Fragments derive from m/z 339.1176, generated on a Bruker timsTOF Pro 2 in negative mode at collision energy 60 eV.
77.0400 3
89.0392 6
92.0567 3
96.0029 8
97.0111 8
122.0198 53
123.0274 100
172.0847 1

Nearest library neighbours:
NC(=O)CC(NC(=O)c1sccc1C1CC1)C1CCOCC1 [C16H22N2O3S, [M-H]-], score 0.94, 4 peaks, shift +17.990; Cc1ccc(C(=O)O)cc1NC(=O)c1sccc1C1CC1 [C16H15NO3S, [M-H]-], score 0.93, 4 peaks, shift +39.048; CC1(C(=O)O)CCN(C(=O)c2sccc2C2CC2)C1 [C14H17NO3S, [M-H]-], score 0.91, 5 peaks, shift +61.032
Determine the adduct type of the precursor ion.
[M-H]-
Possible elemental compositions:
C19H20N2O2S (+1.0 ppm), C10H21ClN6O5 (-3.9 ppm), C17H19F3N2S (+8.2 ppm); 70 CHNOPSFCl formulas within 10 ppm
Give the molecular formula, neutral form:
C19H20N2O2S
Major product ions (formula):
123.0274 C7H7S-, 122.0198 C7H6S-, 97.0111 C5H5S-, 96.0029 C5H4S-, 89.0392 C7H5-
Which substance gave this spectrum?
3-cyclopropyl-N-{3-[(2-oxopyrrolidin-1-yl)methyl]phenyl}thiophene-2-carboxamide
What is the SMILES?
O=C(Nc1cccc(CN2CCCC2=O)c1)c1sccc1C1CC1
